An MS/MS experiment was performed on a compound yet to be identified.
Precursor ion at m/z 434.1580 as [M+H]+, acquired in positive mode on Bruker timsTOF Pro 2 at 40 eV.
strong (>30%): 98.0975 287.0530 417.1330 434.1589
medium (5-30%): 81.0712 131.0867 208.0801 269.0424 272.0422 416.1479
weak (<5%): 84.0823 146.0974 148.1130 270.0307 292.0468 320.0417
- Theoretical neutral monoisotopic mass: 433.1494
- Elemental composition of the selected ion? C21H28N3O3S2+
- Fragment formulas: 417.1330 C21H25N2O3S2+; 131.0867 C10H11+; 98.0975 C6H12N+
- Fragment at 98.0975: C6H12N+
- Characteristic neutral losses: H3N (ammonia) to 417.1330
- Characteristic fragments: 84.0823 = tetrahydropyridinium (piperidine type)
- Proposed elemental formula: C21H27N3O3S2
- What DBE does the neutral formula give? 10
- Which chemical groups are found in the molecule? amide, secondary amine, sulfonamide, benzene ring, piperidine, thiophene
- Report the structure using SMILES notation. CC1Cc2ccccc2CN1S(=O)(=O)c1ccsc1C(=O)NCC1CCCCN1
